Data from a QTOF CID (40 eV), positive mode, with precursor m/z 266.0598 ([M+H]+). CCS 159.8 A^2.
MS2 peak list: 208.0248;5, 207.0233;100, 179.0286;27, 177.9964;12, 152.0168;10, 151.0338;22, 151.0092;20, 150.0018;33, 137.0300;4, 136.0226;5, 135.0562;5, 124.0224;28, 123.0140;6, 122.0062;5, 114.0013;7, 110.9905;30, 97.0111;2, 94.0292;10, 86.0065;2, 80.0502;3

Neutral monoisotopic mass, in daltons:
265.0521
Precursor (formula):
C11H12N3O3S+
What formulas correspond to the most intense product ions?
207.0233 C9H7N2O2S+; 150.0018 C7H4NOS+; 124.0224 C6H6NS+
Peak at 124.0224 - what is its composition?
C6H6NS+
So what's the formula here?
C11H11N3O3S
Calc. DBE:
8
Detected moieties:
amide; furan; thiazole
Predicted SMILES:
CNC(=O)CNC(=O)c1cnc(-c2ccco2)s1
Name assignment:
2-{[2-(furan-2-yl)-1,3-thiazol-5-yl]formamido}-N-methylacetamide
